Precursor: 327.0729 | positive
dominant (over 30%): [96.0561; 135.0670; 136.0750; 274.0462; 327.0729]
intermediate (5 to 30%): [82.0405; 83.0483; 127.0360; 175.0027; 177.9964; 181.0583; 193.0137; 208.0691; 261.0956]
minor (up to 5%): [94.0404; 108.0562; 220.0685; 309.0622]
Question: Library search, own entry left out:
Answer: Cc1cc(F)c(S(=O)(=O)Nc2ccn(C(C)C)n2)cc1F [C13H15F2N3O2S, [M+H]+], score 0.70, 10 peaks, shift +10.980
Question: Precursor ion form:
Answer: [M+H]+
Question: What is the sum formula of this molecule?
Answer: C13H12F2N4O2S
Question: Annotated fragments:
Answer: 274.0462 C10H10F2N3O2S+; 135.0670 C6H7N4+; 96.0561 C4H6N3+
Question: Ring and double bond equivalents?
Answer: 9
Question: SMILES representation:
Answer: c1(F)cc(C)c(F)cc1S(=O)(=O)Nc1ccn(CCC#N)n1
Question: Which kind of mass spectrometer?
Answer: Bruker timsTOF Pro 2
Question: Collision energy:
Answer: 20/40/60 eV combined
Question: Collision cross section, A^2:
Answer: 168.8
